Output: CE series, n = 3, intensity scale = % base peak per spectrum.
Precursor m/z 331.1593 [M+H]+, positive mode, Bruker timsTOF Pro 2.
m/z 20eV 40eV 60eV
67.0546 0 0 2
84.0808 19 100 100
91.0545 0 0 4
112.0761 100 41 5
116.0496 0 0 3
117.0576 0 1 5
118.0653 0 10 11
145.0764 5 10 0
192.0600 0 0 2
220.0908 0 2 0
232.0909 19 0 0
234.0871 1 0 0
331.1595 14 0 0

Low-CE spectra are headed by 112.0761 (C6H10NO+); high-CE spectra are headed by 84.0808 (C5H10N+).
FORMULA: C17H22N4OS
NAME: 1-({[4-ethyl-5-(2-methylphenyl)-4H-1,2,4-triazol-3-yl]sulfanyl}methyl)piperidin-2-one
SMILES: CCn1c(SCN2CCCCC2=O)nnc1-c1ccccc1C
